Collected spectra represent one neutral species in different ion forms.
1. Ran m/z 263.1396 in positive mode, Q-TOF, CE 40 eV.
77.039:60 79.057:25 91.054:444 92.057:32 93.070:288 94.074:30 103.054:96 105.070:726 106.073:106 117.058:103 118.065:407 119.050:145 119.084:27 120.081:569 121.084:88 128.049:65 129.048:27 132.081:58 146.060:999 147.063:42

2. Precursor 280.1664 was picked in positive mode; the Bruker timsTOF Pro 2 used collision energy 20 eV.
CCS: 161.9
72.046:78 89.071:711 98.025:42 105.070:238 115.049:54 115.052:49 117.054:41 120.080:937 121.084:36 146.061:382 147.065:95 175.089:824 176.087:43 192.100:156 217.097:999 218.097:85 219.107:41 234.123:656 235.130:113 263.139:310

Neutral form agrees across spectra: 279.1589 from 263.1396 as [M+H-NH3]+, 279.1591 from 280.1664 as [M+H]+.
Formula: C14H21N3O3. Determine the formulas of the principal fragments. from the [M+H]+ precursor, 234.123 C12H16N3O2+; 217.097 C12H13N2O2+; 175.089 C10H11N2O+; 120.080 C8H10N+; 89.071 C3H9N2O+. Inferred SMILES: CCOCc1ccccc1CNC(=O)NCCC(N)=O.
